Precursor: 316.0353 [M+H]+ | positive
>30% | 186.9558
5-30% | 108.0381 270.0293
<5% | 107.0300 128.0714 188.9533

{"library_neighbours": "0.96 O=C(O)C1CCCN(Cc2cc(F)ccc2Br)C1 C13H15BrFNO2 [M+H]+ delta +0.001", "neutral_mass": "315.0270", "formula": "C13H15BrFNO2", "precursor_ion": "C13H16BrFNO2+", "fragments": "270.0293 C12H14BrFN+; 186.9558 C7H5BrF+; 108.0381 C7H5F+", "smiles": "c1(CN2CCCC(C(=O)O)C2)cc(Br)ccc1F", "instrument": "Bruker timsTOF Pro 2", "collision_energy": "40 eV", "ccs": "162.7"}
